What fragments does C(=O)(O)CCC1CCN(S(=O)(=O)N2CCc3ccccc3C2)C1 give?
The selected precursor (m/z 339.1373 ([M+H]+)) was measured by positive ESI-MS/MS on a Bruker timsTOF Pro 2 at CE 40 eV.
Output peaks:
81.071 | 2 C6H9+; 82.066 | 45 C5H8N+; 91.055 | 3 C7H7+; 105.071 | 6 C8H9+; 110.097 | 4 C7H12N+; 115.055 | 4 C9H7+; 117.058 | 14 C8H7N+; 126.092 | 29 C7H12NO+; 130.066 | 11 C9H8N+; 132.081 | 100 C9H10N+; 134.097 | 4 C9H12N+; 142.087 | 4 C7H12NO2+; 148.007 | 2 C4H6NO3S+; 162.023 | 5 C5H8NO3S+; 196.044 | 6 C9H10NO2S+; 321.128 | 6 C16H21N2O3S+
CCS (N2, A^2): 170.3
